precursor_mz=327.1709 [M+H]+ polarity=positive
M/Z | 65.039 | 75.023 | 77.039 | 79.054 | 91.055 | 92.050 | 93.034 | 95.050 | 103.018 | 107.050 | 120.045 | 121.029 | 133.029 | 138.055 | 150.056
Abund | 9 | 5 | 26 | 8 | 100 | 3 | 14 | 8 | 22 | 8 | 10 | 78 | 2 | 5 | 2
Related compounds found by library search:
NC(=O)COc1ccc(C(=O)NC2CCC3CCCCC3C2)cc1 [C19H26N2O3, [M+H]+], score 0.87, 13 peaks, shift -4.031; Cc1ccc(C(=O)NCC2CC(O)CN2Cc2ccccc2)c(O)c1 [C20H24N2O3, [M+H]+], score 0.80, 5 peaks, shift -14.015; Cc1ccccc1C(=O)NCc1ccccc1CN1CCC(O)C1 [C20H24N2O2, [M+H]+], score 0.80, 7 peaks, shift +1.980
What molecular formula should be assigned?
C19H22N2O3
Give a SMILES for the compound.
CC(CCc1ccccc1)NC(=O)c1ccc(OCC(N)=O)cc1
Which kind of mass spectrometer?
Bruker timsTOF Pro 2
Collision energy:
60 eV
CCS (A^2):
177.7
